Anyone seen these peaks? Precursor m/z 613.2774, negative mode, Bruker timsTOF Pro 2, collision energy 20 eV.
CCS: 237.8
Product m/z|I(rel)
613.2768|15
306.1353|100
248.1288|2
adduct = [2M-H]-
formula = C16H21NO5
fragments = 306.1353 C16H20NO5-
smiles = CC(C(=O)Nc1cccc(OCC(=O)O)c1)C1CCOCC1
name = 2-{3-[2-(oxan-4-yl)propanamido]phenoxy}acetic acid
